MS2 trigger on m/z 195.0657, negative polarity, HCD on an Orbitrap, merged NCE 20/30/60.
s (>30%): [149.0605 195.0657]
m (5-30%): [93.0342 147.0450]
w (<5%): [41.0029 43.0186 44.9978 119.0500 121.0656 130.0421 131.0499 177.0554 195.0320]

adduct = [M-H]-
fragments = 149.0605 C9H9O2-, 131.0499 C9H7O-, 119.0500 C8H7O-, 93.0342 C6H5O-, 43.0186 C2H3O-
formula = C10H12O4
rdbe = 5
groups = carboxylic acid, phenol, alcohol, benzene ring
smiles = O=C(O)C(O)CCc1ccc(O)cc1
name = 2-hydroxy-4-(4-hydroxyphenyl)butanoic acid
